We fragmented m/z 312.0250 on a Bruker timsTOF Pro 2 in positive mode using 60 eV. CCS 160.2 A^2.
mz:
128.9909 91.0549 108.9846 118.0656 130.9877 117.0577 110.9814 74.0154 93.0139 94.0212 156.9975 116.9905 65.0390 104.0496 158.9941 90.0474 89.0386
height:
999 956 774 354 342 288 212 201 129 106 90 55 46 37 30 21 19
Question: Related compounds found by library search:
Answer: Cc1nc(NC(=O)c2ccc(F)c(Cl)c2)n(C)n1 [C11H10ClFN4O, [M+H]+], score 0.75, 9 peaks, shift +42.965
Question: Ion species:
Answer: [M+H-NH3]+
Question: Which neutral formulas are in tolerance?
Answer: C9H15Cl2FN6S (+0.8 ppm), C14H14ClFN2O2S (-1.8 ppm), C9H11F3N4O4S (-3.2 ppm), C8H14Cl2N6O4 (-3.3 ppm), C20H9FN2S (-8.5 ppm); 105 CHNOPSFCl formulas within 10 ppm
Question: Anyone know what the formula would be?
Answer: C14H14ClFN2O2S
Question: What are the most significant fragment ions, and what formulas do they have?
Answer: 128.9909 C6H3ClF+; 118.0656 C8H8N+; 117.0577 C8H7N+; 93.0139 C6H2F+; 74.0154 C6H2+
Question: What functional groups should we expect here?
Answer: primary amine; sulfonamide; benzene ring; aryl fluoride; aryl chloride
Question: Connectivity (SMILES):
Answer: NC(CNS(=O)(=O)c1cc(F)ccc1Cl)c1ccccc1
